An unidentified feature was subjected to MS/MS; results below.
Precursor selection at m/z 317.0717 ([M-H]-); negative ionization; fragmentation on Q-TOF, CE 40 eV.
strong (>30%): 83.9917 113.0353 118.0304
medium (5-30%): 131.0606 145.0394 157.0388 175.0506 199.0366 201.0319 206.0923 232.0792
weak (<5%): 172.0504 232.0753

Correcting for [M-H]-, the parent compound comes out at 317.0717 + 1.0073 = 318.0790 Da.
Of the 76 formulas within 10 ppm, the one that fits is C14H14N4O3S (+1.0 ppm, RDBE 10).
Fragment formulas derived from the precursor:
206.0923 C10H12N3O2-, loss of C4HNOS
175.0506 C9H7N2O2-, loss of C5H6N2OS
172.0504 C9H6N3O-, loss of C5H7NO2S
131.0606 C8H7N2-, loss of C6H6N2O3S
118.0304 C7H4NO-, loss of C7H9N3O2S
113.0353 C4H5N2O2-, loss of C10H8N2OS
83.9917 C3H2NS-, loss of C11H11N3O3
Spectrum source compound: CNC(=O)CNC(=O)c1cccc(NC(=O)c2cscn2)c1, C14H14N4O3S.
